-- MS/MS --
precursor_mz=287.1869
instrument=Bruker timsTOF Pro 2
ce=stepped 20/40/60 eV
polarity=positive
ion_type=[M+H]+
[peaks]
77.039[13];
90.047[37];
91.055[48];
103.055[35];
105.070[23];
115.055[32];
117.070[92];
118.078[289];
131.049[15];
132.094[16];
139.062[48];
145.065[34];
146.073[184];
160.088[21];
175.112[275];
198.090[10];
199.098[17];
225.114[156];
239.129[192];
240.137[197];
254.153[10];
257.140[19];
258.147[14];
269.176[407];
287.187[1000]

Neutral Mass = 286.1794
Candidate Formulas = C8H24ClFN8 (-0.1 ppm), C16H22N4O (+0.9 ppm), C14H27N2O2P (-4.9 ppm), C15H26O5 (+5.6 ppm); 10 CHNOPSFCl formulas within 10 ppm
Formula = C16H22N4O
Name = N-(1,5-dimethyl-1H-1,2,4-triazol-3-yl)-4-(2-methylbutan-2-yl)benzamide
Smiles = CCC(C)(C)c1ccc(C(=O)Nc2nc(C)n(C)n2)cc1
